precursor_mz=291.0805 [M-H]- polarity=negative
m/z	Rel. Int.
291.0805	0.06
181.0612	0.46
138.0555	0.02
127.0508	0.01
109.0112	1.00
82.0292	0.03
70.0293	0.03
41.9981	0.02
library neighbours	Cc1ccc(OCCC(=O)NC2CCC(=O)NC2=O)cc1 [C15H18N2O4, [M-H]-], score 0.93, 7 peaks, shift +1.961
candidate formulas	C14H16N2O3S (-1.3 ppm), C10H20F3O2PS (+1.4 ppm), C8H15F3N2O6 (-1.5 ppm); 26 CHNOPSFCl formulas within 5 ppm
formula	C14H16N2O3S
fragments	181.0612 C8H9N2O3-; 109.0112 C6H5S-
diagnostic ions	41.9981 = cyanate
groups	amide, imide, thioether, benzene ring
smiles	O=C1CCC(NC(=O)CCSc2ccccc2)C(=O)N1
instrument	Orbitrap ID-X
collision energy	NCE 15/20/60 merged
